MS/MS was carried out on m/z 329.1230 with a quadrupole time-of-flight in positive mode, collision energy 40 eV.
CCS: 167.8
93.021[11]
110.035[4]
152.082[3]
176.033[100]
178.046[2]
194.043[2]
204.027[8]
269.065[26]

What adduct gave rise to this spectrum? [M+H]+
Molecular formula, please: C14H15F3N4O2
Fragment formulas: 269.065 C11H8F3N4O+, 204.027 C8H5F3NO2+, 176.033 C7H5F3NO+, 110.035 C4H4N3O+
Report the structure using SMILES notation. CCCn1nccc1NC(=O)c1cccc(OCC(F)(F)F)n1
What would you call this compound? N-(1-propyl-1H-pyrazol-5-yl)-6-(2,2,2-trifluoroethoxy)pyridine-2-carboxamide
